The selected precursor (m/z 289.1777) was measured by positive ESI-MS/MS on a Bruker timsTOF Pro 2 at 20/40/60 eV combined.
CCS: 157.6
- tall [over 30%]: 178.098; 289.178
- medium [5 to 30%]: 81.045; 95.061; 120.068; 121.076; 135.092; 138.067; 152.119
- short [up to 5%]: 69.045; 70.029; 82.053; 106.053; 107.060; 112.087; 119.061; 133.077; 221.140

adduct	[M+H]+
neutral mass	288.1699
formula	C14H20N6O
groups	urea, imidazole, pyrazole
smiles	O=C(NCCn1cccn1)NCC1CCn2ccnc2C1
